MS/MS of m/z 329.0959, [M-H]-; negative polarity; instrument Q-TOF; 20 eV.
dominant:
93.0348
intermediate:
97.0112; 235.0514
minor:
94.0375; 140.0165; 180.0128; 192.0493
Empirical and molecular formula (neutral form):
C17H18N2O3S
Any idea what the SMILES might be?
Cc1ccc(C(=O)NCC(=O)N2CC(Oc3ccccc3)C2)s1
